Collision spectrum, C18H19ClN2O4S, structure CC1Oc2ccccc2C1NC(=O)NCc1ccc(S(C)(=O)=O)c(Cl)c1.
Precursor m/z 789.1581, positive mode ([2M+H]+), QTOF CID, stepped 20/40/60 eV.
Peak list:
large (>30%): 133.0656 [C9H9O+], 263.0252 [C9H12ClN2O3S+] | medium (5-30%): 105.0704 [C8H9+] | small (<5%): 141.0108
CCS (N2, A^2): 287.4
